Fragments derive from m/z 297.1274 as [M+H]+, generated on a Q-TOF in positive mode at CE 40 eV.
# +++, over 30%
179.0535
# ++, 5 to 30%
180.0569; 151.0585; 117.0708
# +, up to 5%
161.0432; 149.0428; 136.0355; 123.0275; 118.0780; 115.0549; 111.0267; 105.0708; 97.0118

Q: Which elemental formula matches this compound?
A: C14H20N2O3S
Q: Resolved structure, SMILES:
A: CNC(=O)C(O)CNC(=O)c1csc2c1CCC(C)C2
